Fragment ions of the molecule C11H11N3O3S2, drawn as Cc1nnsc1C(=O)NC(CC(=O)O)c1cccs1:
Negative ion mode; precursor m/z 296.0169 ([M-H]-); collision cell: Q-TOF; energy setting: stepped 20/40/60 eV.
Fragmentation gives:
strong (>30%): 196.007 [C8H6NO3S-] 296.018 [C11H10N3O3S2-]
medium (5-30%): 70.997 114.001 142.008 [C4H4N3OS-] 153.001 [C7H5O2S-] 224.020
weak (<5%): 82.997 [C4H3S-] 109.012 [C6H5S-] 164.052 190.034 252.027 [C10H10N3OS2-]
